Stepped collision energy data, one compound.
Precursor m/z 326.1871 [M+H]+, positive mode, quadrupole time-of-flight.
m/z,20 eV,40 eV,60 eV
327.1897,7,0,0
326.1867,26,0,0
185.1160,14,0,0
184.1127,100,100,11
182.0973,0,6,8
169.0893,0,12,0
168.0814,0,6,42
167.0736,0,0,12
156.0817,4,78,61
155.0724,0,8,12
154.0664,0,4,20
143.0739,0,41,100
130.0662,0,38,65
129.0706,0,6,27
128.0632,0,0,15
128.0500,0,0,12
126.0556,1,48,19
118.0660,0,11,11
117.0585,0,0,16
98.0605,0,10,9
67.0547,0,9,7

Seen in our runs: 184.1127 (C13H14N+) tops the low-energy scan, 143.0739 (C10H9N+) tops the high-energy scan.
- Assign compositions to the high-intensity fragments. 184.1127 C13H14N+; 169.0893 C12H11N+; 168.0814 C12H10N+; 167.0736 C12H9N+; 156.0817 C11H10N+; 155.0724 C11H9N+; 154.0664 C11H8N+; 143.0739 C10H9N+
- Which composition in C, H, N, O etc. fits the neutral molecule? C19H23N3O2
- Propose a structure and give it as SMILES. C1CCN(CCN2C(=O)CCC2=O)C(c2cc3ccccc3[nH]2)C1
